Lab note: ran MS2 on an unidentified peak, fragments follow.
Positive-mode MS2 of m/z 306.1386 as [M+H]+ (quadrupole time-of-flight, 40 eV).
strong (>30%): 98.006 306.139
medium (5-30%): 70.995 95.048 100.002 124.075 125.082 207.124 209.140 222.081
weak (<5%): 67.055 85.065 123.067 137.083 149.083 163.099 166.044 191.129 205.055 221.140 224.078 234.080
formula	C14H19N5OS
smiles	CN(Cc1cscn1)c1nccc(NC2CCCOC2)n1
